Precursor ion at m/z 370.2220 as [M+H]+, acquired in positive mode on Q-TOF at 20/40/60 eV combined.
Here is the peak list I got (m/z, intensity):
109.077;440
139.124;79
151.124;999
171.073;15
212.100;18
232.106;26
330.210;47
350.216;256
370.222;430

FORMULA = C18H26F3N5
SMILES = CCCn1nc(C)c(CNCC2CCc3nc(C(F)(F)F)cn3C2)c1C
